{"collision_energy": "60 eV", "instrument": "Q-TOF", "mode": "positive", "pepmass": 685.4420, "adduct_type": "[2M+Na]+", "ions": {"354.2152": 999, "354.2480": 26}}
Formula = C19H29N3O2
Precursor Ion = C38H58N6NaO4+
Smiles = Cc1nn(C)c(C)c1C1OCCC1NC(=O)C=C1CCC(C)CC1
